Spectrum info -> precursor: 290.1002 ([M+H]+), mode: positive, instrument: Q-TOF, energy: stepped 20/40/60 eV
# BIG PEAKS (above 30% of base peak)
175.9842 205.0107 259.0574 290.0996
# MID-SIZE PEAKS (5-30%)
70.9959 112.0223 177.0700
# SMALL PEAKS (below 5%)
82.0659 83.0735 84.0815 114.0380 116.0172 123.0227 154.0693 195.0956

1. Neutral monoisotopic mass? 289.0919
2. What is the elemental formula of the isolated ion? C11H20N3O2S2+
3. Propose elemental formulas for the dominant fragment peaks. 259.0574 C10H15N2O2S2+; 205.0107 C6H9N2O2S2+; 175.9842 C5H6NO2S2+
4. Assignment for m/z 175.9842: C5H6NO2S2+
5. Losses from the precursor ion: CH5N (methylamine) to 259.0574
6. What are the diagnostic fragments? 84.0815 = tetrahydropyridinium (piperidine type)
7. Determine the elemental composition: C11H19N3O2S2
8. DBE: 4
9. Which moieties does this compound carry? secondary amine; sulfonamide; piperidine; thiazole
10. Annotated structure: CNC1CCN(S(=O)(=O)c2sc(C)nc2C)CC1
